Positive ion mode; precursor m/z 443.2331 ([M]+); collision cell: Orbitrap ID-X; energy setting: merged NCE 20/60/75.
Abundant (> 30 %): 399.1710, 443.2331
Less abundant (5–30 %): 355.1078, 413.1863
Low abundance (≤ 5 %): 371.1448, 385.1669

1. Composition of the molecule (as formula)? C28H31N2O3+
2. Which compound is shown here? Rhodamine B cation
3. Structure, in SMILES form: CCN(CC)c1ccc2c(-c3ccccc3C(=O)O)c3ccc(=[N+](CC)CC)cc-3oc2c1
